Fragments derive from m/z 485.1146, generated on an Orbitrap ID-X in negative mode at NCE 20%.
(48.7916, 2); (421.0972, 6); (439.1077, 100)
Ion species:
[M+HCOO]-
Formula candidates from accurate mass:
C21H18ClFN6O2 (0.0 ppm), C21H26ClFN2OS2 (+1.1 ppm), C17H19F2N6O4P (-2.2 ppm), C13H24N6O7S2 (+3.7 ppm), C24H25ClN2S2 (+3.7 ppm); 143 CHNOPSFCl formulas within 5 ppm
Anyone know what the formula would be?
C21H18ClFN6O2
Fragment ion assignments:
439.1077 C21H17ClFN6O2-; 421.0972 C21H15ClFN6O-
Can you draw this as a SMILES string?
Cn1nccc1Nc1nccc(-c2ccn(C(CO)c3ccc(Cl)c(F)c3)c(=O)c2)n1
Identity:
Ravoxertinib
